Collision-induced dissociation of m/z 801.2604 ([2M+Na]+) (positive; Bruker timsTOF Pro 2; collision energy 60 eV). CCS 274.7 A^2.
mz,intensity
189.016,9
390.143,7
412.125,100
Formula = C20H18F3N3O2
